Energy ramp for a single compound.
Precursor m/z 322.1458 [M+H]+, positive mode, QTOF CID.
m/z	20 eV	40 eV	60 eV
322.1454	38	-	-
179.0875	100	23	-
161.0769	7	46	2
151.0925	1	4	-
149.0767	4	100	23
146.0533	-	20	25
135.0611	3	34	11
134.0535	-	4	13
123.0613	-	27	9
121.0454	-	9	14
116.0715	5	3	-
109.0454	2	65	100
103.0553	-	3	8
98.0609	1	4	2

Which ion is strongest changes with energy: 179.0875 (C11H12FO+) at the low end, 109.0454 (C7H6F+) at the high end.
1. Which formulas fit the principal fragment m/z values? 179.0875 C11H12FO+, 161.0769 C11H10F+, 149.0767 C10H10F+, 146.0533 C10H7F+, 135.0611 C9H8F+, 134.0535 C9H7F+, 123.0613 C8H8F+, 121.0454 C8H6F+
2. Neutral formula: C17H20FNO4
3. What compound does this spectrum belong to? 1-[4-(3-fluorophenyl)oxane-4-carbonyl]pyrrolidine-3-carboxylic acid
4. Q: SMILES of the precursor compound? O=C(O)C1CCN(C(=O)C2(c3cccc(F)c3)CCOCC2)C1
